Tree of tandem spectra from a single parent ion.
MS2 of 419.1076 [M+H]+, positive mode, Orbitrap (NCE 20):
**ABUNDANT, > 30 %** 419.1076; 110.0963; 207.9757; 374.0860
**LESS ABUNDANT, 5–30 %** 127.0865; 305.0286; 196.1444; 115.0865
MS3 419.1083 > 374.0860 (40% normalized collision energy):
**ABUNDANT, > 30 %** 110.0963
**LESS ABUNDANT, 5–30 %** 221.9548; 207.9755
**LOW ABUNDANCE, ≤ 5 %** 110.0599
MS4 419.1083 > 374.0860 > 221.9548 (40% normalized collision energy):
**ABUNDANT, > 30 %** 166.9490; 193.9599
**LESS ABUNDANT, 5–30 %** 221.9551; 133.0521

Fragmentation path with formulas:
C19H24BrN4O2+ -(CH3NO)-> C18H21BrN3O+ -(C9H16N2)-> C9H5BrNO+
Question: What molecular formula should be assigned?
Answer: C19H23BrN4O2
Question: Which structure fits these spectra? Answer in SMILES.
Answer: NC(=O)C1CCCN1C1CCN(C(=O)c2cc3c(Br)cccc3[nH]2)CC1
